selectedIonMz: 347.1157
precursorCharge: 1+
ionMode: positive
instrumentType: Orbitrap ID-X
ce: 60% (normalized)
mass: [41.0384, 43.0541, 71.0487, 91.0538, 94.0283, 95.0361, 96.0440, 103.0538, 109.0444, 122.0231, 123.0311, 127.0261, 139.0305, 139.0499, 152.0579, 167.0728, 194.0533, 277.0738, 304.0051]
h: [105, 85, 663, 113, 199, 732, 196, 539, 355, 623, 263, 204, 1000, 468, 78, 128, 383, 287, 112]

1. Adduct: [M+H]+
2. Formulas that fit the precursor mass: C18H19ClN2O3 (0.0 ppm), C11H18F4N4O2S (-0.7 ppm), C10H19N8O2PS (-1.5 ppm), C11H16ClFN8O2 (+4.5 ppm), C16H24ClO4P (-4.8 ppm); 42 CHNOPSFCl formulas within 5 ppm
3. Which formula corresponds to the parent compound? C18H19ClN2O3
4. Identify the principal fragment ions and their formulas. 139.0499 C6H7N2O2+, 139.0305 C8H8Cl+, 122.0231 C6H4NO2+, 103.0538 C8H7+, 71.0487 C4H7O+
5. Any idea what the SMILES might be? O=C(NCCc1ccc(Cl)cc1)c1ccnc(OC2CCOC2)c1
